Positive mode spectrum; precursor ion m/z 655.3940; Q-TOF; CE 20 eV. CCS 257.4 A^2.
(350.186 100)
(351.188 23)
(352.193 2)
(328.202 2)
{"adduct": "[2M+H]+", "formula": "C19H25N3O2", "precursor_ion": "C38H51N6O4+", "rdbe": "9"}
